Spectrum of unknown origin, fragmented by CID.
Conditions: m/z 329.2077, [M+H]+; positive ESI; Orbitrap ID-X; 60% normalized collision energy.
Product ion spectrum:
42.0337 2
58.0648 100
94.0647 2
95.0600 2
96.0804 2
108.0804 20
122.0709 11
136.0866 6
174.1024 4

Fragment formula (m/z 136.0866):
C7H10N3+
Deduce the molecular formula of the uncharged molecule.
C17H24N6O
Molecular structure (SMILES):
Cc1ccc(N2CC3CN(Cc4nc(C(C)C)no4)CC3C2)nn1
